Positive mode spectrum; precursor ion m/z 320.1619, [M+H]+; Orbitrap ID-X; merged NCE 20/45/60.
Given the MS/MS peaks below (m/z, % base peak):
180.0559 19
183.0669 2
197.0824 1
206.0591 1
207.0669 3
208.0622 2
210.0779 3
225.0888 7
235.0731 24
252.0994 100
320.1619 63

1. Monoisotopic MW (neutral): 319.1545
2. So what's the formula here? C17H17N7
3. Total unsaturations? 13
4. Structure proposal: c12ncnc(N)c1c(-c1cnc3[nH]ccc3c1)nn2C1CCCC1
